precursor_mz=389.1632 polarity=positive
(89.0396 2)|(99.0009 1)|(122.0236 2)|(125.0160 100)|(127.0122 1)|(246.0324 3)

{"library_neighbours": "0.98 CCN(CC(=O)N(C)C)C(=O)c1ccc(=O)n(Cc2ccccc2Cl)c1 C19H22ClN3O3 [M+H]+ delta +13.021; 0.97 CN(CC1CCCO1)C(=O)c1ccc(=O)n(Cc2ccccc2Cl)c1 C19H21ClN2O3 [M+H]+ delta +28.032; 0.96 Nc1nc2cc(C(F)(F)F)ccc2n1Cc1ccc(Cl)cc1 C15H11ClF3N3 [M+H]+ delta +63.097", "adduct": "[M+H]+", "formula": "C21H25ClN2O3", "groups": "amide; benzene ring; pyridine; aryl chloride", "smiles": "CCN(CC1CCOCC1)C(=O)c1ccc(=O)n(Cc2ccccc2Cl)c1", "instrument": "Bruker timsTOF Pro 2", "collision_energy": "40 eV", "ccs": "190.7"}
